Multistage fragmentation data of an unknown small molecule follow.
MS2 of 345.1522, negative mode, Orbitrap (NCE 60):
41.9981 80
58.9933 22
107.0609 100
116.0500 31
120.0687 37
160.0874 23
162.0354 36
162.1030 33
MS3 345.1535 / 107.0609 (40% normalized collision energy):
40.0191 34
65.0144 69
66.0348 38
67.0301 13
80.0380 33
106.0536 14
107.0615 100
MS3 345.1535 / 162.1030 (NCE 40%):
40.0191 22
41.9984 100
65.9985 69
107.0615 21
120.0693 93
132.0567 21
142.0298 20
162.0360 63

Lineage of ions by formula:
C18H19F2N4O-, minus C12H12F2N2O gives C6H7N2-
C18H19F2N4O-, minus C9H7F2NO gives C9H12N3-
Q: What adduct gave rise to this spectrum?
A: [M-H]-
Q: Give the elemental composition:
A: C18H20F2N4O
Q: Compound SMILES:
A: O=C(NC(c1ccccc1)C(F)F)N1CCn2nc(C3CC3)cc2C1
